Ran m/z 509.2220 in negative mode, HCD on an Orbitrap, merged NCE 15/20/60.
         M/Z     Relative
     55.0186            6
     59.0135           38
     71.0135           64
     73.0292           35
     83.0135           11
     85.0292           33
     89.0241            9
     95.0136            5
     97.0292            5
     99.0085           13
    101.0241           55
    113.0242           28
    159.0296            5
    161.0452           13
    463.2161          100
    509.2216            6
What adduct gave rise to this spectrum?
[M+HCOO]-
Formulas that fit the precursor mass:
C15H32ClF3N8O3 (0.0 ppm), C20H35Cl2FN6O (+1.0 ppm), C17H36Cl2F2N6O2 (-1.5 ppm), C15H37N4O10P (-2.0 ppm), C21H36O11 (-4.2 ppm); 95 CHNOPSFCl formulas within 5 ppm
Proposed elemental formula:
C21H36O11
Are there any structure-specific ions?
113.0242 = hexuronic-acid or hexose ring fragment, 59.0135 = acetate or sugar cross-ring ion
Likely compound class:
Terpene glycosides
Which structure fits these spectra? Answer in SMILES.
CC1(C)C2CC(OC3OC(COC4OCC(O)(CO)C4O)C(O)C(O)C3O)C1(C)CC2O
